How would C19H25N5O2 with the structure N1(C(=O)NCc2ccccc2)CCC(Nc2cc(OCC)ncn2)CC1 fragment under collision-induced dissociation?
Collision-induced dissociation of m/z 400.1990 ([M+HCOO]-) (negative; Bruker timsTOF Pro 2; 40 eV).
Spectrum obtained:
strong (>30%): 221.140 [C11H17N4O-]
medium (5-30%): 138.066 [C6H8N3O-] 193.110 [C9H13N4O-]
